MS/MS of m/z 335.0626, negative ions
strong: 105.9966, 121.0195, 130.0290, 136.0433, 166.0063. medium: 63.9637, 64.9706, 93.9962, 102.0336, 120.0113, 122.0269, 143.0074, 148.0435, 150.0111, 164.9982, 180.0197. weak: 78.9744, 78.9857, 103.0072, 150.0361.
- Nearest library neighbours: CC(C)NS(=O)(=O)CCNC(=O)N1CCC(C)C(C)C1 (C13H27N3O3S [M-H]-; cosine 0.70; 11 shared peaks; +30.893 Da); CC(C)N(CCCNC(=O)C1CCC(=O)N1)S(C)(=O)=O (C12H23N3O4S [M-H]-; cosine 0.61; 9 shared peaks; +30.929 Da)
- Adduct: [M-H]-
- Formulas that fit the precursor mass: C12H18FN2O4PS (-3.0 ppm), C13H18ClFN2O3S (-3.5 ppm), C17H9F5N2 (+3.8 ppm); 111 CHNOPSFCl formulas within 10 ppm
- Predicted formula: C13H18ClFN2O3S
- SMILES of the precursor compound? CC(C)NS(=O)(=O)CCNC(=O)Cc1c(F)cccc1Cl
- Compound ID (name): 2-(2-chloro-6-fluorophenyl)-N-{2-[(propan-2-yl)sulfamoyl]ethyl}acetamide
- Which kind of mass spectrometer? Bruker timsTOF Pro 2
- Which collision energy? 60 eV
- CCS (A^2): 173.7
